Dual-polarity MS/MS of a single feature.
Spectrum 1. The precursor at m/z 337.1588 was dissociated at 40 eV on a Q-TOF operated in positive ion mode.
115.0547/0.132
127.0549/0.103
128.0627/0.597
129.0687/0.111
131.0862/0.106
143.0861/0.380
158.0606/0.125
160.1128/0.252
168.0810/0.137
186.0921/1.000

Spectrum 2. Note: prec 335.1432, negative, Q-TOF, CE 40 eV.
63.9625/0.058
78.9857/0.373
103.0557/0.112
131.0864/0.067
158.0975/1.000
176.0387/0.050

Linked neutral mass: 336.1515 from 337.1588 as [M+H]+; 336.1505 from 335.1432 as [M-H]-
1. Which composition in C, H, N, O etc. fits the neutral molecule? C17H24N2O3S
2. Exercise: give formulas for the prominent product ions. from the [M+H]+ precursor, 186.0921 C12H12NO+, 168.0810 C12H10N+, 160.1128 C11H14N+, 143.0861 C11H11+, 128.0627 C10H8+
3. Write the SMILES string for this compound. CC(CCS(C)(=O)=O)NC(=O)N1CCC=C(c2ccccc2)C1
